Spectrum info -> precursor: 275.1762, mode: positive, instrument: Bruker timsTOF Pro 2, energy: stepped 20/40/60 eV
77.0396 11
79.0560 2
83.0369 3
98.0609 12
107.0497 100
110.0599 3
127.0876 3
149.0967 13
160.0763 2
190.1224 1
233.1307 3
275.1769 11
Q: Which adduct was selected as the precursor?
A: [M+H]+
Q: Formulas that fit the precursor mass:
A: C16H22N2O2 (+2.9 ppm), C11H22F4N2O (+7.6 ppm), C9H19FN8O (+8.5 ppm); 9 CHNOPSFCl formulas within 10 ppm
Q: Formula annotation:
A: C16H22N2O2
Q: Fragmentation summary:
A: 149.0967 C10H13O+, 107.0497 C7H7O+, 98.0609 C5H8NO+
Q: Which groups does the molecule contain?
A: secondary amine, benzene ring
Q: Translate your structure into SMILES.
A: C(C)(C)Oc1ccc(CNCc2cnc(CC)o2)cc1
Q: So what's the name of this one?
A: [(2-ethyl-1,3-oxazol-5-yl)methyl]({[4-(propan-2-yloxy)phenyl]methyl})amine
